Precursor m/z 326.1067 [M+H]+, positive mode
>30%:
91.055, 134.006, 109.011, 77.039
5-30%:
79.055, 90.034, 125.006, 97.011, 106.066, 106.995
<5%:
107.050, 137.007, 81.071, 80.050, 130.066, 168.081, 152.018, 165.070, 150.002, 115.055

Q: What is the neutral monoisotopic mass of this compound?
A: 325.0984
Q: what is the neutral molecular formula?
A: C15H19NO5S
Q: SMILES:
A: COCc1ccccc1S(=O)(=O)N1C2CCC1C(C(=O)O)C2
Q: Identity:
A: 7-[2-(methoxymethyl)benzenesulfonyl]-7-azabicyclo[2.2.1]heptane-2-carboxylic acid
Q: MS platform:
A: Bruker timsTOF Pro 2
Q: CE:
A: 60 eV
